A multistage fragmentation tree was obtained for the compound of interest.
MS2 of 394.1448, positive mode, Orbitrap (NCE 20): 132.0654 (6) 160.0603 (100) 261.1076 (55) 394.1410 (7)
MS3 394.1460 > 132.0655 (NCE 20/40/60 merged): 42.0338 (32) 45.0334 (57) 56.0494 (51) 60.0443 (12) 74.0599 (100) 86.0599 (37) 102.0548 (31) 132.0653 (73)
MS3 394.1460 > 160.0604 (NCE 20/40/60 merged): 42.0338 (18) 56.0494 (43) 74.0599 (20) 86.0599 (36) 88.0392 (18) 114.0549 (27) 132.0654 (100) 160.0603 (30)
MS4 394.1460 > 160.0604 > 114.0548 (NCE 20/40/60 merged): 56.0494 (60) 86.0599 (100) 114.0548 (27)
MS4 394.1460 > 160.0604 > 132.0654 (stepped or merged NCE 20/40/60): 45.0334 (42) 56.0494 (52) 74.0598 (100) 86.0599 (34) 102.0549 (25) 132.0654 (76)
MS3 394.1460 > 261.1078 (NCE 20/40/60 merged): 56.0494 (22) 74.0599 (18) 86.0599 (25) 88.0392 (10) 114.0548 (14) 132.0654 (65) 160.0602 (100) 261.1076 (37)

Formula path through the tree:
C14H24N3O10+ -(C9H14N2O7)-> C5H10NO3+
C14H24N3O10+ -(C8H14N2O6)-> C6H10NO4+ -(CH2O2)-> C5H8NO2+
C14H24N3O10+ -(C8H14N2O6)-> C6H10NO4+ -(CO)-> C5H10NO3+
C14H24N3O10+ -(C4H7NO4)-> C10H17N2O6+
Q: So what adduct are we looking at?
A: [M+H]+
Q: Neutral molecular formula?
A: C14H23N3O10
Q: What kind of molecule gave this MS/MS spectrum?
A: Pentacarboxylic acids and derivatives
Q: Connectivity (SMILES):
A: O=C(O)CN(CCN(CC(=O)O)CC(=O)O)CCN(CC(=O)O)CC(=O)O
Q: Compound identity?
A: Pentetic acid
